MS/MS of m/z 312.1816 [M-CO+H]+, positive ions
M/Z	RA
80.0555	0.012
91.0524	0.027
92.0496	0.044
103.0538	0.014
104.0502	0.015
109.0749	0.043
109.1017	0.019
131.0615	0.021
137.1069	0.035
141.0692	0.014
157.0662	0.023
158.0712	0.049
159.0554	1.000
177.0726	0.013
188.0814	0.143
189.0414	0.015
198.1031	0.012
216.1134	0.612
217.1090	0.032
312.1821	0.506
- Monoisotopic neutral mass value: 339.1695
- Which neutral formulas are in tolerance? C18H21N5O2 (-0.8 ppm), C9H23FN9O2P (-1.2 ppm), C13H24F3N5S (-3.6 ppm), C12H27Cl2N7 (-3.7 ppm), C10H26ClN9S (-8.3 ppm); 30 CHNOPSFCl formulas within 10 ppm
- Formula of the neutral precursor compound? C18H21N5O2
- Fragment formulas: 217.1090 C11H13N4O+; 188.0814 C10H10N3O+; 159.0554 C9H7N2O+; 158.0712 C9H8N3+; 137.1069 C8H13N2+; 109.0749 C6H9N2+; 92.0496 C6H6N+
- Canonical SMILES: CN(Cc1ccc(C#N)cc1)C(=O)Nc1ccnn1CC1CCOC1
- MS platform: Bruker timsTOF Pro 2
- CE: stepped 20/40/60 eV
- CCS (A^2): 177.3
